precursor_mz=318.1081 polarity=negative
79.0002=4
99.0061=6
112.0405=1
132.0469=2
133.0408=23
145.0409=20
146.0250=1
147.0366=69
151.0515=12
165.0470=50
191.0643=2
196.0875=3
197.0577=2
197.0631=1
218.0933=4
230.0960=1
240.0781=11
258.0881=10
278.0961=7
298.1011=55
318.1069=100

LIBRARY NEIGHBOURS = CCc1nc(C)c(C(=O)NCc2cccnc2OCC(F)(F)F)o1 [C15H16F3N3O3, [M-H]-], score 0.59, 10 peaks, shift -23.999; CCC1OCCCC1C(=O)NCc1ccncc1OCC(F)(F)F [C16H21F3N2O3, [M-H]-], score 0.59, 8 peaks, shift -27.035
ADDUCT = [M-H]-
NEUTRAL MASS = 319.1144
FORMULA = C13H16F3N3O3
PRECURSOR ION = C13H15F3N3O3-
FRAGMENTS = 298.1011 C13H14F2N3O3-; 278.0961 C13H13FN3O3-; 258.0881 C13H12N3O3-; 165.0470 C8H6FN2O-; 151.0515 C7H7N2O2-; 145.0409 C8H5N2O-; 133.0408 C7H5N2O-; 99.0061 C2H2F3O-
RDBE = 6
SMILES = O=C(NCc1cccnc1OCC(F)(F)F)C1CC(O)CN1
NAME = 4-hydroxy-N-{[2-(2,2,2-trifluoroethoxy)pyridin-3-yl]methyl}pyrrolidine-2-carboxamide
INSTRUMENT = Bruker timsTOF Pro 2
COLLISION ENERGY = 20 eV
CCS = 172.4
